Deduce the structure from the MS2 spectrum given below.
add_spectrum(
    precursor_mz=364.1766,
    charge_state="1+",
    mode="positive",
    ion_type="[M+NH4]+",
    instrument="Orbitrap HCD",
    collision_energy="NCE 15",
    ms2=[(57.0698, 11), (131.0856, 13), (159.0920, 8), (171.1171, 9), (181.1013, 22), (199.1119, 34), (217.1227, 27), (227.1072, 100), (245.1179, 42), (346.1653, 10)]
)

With [M+NH4]+ as the ion type, we get M = 364.1766 - 18.0338 = 346.1428.
We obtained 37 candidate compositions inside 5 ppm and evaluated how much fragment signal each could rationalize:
C10H24FN4O6P +3.0 ppm, 92%
C19H22O6 +3.3 ppm, 97%
C17H19FN4O3 -3.9 ppm, 96%
C9H21ClF2N8O2 -4.7 ppm, 93%
In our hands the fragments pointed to C19H22O6: +3.3 ppm, RDBE 9.
So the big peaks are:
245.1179 C15H17O3+, loss of C4H9NO3
227.1072 C15H15O2+, loss of C4H11NO4
217.1227 C14H17O2+, loss of C5H9NO4
199.1119 C14H15O+, loss of C5H11NO5
181.1013 C14H13+, loss of C5H13NO6
171.1171 C13H15+, loss of C6H11NO6
131.0856 C10H11+, loss of C9H15NO6
57.0698 C4H9+, loss of C15H17NO6; butyl cation
NP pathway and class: Terpenoids; Sesquiterpenoids
The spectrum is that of Cynaropicrin, C19H22O6, SMILES C=C(CO)C(=O)OC1CC(=C)C2CC(O)C(=C)C2C2OC(=O)C(=C)C12.
